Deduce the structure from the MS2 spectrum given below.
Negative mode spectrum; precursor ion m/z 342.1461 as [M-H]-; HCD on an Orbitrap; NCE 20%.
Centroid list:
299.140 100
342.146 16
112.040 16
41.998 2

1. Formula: C18H21N3O4
2. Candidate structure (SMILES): n1(CCO)cc(CNC(=O)c2ccc3c(c2)CCCC3)c(=O)[nH]c1=O
